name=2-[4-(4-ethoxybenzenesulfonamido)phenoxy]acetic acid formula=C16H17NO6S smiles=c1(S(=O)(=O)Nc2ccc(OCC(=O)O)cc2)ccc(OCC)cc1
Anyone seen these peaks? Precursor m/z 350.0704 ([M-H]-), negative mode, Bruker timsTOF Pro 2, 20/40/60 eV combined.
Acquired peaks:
mz,intensity,formula
350.071,23,C16H16NO6S-
185.028,100,C8H9O3S-
155.989,10,C6H4O3S-
121.066,15,C8H9O-
108.022,6,
92.027,7,C6H4O-
Ion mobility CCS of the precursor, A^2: 171.1
